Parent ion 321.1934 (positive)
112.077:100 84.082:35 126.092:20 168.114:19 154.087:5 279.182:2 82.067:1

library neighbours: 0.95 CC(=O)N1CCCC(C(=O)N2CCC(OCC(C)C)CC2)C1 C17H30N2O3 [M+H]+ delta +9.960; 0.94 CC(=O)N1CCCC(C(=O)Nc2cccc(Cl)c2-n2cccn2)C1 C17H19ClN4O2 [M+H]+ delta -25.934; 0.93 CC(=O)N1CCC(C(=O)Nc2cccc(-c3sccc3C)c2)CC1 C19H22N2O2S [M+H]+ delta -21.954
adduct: [M+H]+
candidate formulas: C13H25FN4O4 (+0.4 ppm), C15H29ClN2O3 (-1.7 ppm), C16H24N4O3 (+4.0 ppm), C14H26F2N4S (+4.7 ppm), C16H32O2S2 (+5.5 ppm); 20 CHNOPSFCl formulas within 10 ppm
formula: C16H24N4O3
fragments: 168.114 C8H14N3O+, 154.087 C8H12NO2+, 126.092 C7H12NO+, 112.077 C6H10NO+, 84.082 C5H10N+
groups: amide; piperidine
smiles: CC(=O)N1CCCC(C(=O)N2CCC(c3nc(C)no3)CC2)C1
instrument: Bruker timsTOF Pro 2
collision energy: 40 eV
